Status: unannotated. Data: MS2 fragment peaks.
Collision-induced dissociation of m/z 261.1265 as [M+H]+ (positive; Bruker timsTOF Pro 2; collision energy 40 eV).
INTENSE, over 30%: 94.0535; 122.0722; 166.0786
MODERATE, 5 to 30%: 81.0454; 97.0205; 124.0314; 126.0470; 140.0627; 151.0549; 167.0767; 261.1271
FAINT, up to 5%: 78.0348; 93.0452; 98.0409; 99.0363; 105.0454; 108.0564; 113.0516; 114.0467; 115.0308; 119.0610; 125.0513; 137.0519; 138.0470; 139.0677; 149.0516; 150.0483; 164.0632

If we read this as [M+H]+, the neutral should be 261.1265 - 1.0073 = 260.1192 Da.
The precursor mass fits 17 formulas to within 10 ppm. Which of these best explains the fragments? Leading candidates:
C11H20N2O3S -0.9 ppm, 61%
C9H14F2N6O -1.9 ppm, 94%
C12H13FN6 +2.5 ppm, 95%
C19H16O -3.4 ppm, 52%
C7H19F2N4O2P -8.2 ppm, 54%
Equal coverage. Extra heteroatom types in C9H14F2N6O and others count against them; C12H13FN6 stands (+2.5 ppm, RDBE 9).
The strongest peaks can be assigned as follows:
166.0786 C8H9FN3+, loss of C4H5N3
140.0627 C6H7FN3+, loss of C6H7N3
138.0470 C6H5FN3+, loss of C6H9N3
126.0470 C5H5FN3+, loss of C7H9N3
124.0314 C5H3FN3+, loss of C7H11N3
122.0722 C6H8N3+, loss of C6H6FN3
105.0454 C6H5N2+, loss of C6H9FN4
97.0205 C4H2FN2+, loss of C8H12N4
81.0454 C4H5N2+, loss of C8H9FN4
Proposed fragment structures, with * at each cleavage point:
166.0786 *CCN(CC*)c1ncc(F)cn1
97.0205 *c1ncc(F)cn1
81.0454 *c1ccnnc1
Verdict: 5-fluoro-2-[4-(pyridazin-4-yl)piperazin-1-yl]pyrimidine, formula C12H13FN6, SMILES Fc1cnc(N2CCN(c3ccnnc3)CC2)nc1.
